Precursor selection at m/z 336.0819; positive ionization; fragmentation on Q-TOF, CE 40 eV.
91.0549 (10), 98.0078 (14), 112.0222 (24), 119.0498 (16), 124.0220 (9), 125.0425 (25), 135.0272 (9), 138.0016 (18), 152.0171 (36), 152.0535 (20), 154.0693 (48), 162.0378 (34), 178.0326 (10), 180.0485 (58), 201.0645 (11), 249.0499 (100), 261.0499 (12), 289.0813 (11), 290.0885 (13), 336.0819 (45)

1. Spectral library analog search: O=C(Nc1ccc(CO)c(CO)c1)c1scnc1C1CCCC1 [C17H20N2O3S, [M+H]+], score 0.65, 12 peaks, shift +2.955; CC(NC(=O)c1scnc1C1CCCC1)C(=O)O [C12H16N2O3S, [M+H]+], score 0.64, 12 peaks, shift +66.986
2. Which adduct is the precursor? [M+H]+
3. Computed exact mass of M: 335.0740
4. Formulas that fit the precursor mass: C13H8F3N7O (+1.1 ppm), C15H14FN3O3S (+1.9 ppm), C12H18ClF4NOS (+3.7 ppm), C10H15ClFN7OS (+4.4 ppm), C8H19Cl2N5O5 (-5.1 ppm); 89 CHNOPSFCl formulas within 10 ppm
5. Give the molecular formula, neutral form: C15H14FN3O3S
6. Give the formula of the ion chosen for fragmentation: C15H15FN3O3S+
7. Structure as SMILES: c1c([N+](=O)[O-])ccc(F)c1NC(=O)c1scnc1C1CCCC1
